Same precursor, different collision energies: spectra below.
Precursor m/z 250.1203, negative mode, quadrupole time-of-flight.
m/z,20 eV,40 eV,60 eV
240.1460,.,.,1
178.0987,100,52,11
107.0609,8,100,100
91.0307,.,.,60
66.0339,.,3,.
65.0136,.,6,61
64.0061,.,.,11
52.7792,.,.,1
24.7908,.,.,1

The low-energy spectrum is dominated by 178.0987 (C9H12N3O-), the high-energy spectrum by 107.0609 (C6H7N2-).
{"adduct": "[M-H]-", "fragments": "178.0987 C9H12N3O-; 107.0609 C6H7N2-; 91.0307 C5H3N2-; 65.0136 C3HN2-", "formula": "C12H17N3O3", "smiles": "CCN(CCC(=O)O)C(=O)c1cc(C2CC2)[nH]n1", "name": "3-[1-(5-cyclopropyl-1H-pyrazol-3-yl)-N-ethylformamido]propanoic acid"}
